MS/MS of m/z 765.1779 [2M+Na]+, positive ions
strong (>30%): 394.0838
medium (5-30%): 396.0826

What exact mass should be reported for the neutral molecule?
371.0940
What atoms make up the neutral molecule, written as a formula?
C18H17N3O4S
What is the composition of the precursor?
C36H34N6NaO8S2+
Which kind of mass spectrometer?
Bruker timsTOF Pro 2
Which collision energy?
40 eV
Collision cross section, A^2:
273.4
